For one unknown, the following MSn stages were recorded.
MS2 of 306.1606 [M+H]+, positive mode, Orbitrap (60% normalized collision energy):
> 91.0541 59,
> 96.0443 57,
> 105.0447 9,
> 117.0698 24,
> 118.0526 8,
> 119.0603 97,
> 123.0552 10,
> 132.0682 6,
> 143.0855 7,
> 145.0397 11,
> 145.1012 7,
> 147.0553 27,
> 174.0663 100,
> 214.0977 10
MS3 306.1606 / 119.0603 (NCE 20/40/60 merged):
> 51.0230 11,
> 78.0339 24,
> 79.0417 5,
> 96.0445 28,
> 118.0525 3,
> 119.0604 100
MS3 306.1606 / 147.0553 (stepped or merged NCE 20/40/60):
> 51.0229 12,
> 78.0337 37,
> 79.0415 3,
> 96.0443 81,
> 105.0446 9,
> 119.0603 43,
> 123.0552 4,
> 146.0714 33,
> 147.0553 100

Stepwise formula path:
C19H20N3O+, minus C12H13NO gives C7H7N2+
C19H20N3O+, minus C11H13N gives C8H7N2O+
formula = C19H19N3O
smiles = O=C(c1cnc2ccccn12)N1CCC(Cc2ccccc2)C1
